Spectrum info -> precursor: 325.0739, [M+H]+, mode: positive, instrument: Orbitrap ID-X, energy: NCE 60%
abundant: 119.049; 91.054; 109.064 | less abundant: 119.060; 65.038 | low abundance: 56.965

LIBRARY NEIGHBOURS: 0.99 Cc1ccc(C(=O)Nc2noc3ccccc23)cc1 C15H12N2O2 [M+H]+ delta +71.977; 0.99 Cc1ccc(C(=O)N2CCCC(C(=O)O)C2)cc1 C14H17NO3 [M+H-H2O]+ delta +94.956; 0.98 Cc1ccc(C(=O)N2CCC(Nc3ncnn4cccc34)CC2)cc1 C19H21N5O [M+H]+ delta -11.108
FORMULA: C18H13ClN2O2
FRAGMENTS: 119.049 C8H7O+, 109.064 C7H9O+, 91.054 C7H7+
SMILES: Cc1ccc(C(=O)Oc2cc(Cl)nnc2-c2ccccc2)cc1
